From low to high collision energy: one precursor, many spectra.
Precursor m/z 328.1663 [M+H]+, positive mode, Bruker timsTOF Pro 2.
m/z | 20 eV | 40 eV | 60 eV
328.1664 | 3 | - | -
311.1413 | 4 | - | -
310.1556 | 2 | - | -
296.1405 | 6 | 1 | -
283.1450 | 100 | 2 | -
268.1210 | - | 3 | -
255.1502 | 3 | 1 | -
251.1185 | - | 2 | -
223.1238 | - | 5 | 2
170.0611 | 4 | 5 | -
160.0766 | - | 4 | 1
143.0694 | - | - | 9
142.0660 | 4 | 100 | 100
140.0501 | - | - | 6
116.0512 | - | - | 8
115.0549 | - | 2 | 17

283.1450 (C17H19N2O2+) is most intense at low collision energy but is overtaken by 142.0660 (C10H8N+) at high collision energy.
1. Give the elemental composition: C18H21N3O3
2. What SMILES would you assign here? COCC1(C(N)=O)CCCN1C(=O)c1ccc2cc(C)ccc2n1
